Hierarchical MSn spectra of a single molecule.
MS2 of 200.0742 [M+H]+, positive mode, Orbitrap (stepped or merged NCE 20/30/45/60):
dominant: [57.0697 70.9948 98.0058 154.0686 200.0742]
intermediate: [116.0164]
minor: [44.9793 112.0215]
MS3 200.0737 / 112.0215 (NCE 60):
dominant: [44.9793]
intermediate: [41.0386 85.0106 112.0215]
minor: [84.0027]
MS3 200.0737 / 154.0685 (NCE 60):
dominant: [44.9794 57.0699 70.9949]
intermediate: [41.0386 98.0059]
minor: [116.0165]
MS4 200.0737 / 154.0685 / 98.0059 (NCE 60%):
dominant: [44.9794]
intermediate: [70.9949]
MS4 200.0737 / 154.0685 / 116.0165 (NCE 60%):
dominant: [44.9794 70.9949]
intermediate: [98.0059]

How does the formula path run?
C9H14NO2S+, minus CH2O2 gives C8H12NS+, minus C4H8 gives C4H4NS+
Formula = C9H13NO2S
Smiles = CC(C)(C)c1nc(CC(=O)O)cs1
